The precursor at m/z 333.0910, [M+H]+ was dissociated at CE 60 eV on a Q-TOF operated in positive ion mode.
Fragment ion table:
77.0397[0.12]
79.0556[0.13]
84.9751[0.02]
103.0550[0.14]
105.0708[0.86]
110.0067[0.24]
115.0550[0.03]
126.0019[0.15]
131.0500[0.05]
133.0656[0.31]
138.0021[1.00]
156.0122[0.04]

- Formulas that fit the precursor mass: C16H16N2O4S (+1.9 ppm), C20H8N6 (+8.1 ppm), C13H17F5O2S (-9.7 ppm); 87 CHNOPSFCl formulas within 10 ppm
- Anyone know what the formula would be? C16H16N2O4S
- Fragment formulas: 138.0021 C6H4NOS+; 133.0656 C9H9O+; 105.0708 C8H9+
- Structure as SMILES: O=C(O)c1csc(CCNC(=O)C2CCOc3ccccc32)n1
